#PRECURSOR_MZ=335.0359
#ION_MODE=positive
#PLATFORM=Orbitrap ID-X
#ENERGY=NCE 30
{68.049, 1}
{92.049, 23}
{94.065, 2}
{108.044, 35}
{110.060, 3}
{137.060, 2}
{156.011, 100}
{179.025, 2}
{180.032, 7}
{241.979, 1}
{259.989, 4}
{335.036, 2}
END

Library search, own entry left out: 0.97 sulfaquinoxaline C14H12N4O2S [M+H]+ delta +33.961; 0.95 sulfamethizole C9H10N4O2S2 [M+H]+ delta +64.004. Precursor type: [M+H]+. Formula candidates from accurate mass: C14H10F4O3S (-0.2 ppm), C14H11ClN4O2S (-1.5 ppm), C11H6N6O7 (-3.5 ppm), C11H12ClFN4O3S (-4.9 ppm); 57 CHNOPSFCl formulas within 5 ppm. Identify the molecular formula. C14H11ClN4O2S. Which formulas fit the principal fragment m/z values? 180.032 C8H7ClN3+; 156.011 C6H6NO2S+; 92.049 C6H6N+. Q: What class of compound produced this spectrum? Benzene and substituted derivatives / Benzenesulfonamides. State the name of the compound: Chlorsulfaquinoxaline. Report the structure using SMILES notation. n1c(NS(=O)(=O)c2ccc(N)cc2)cnc2c(Cl)cccc12.
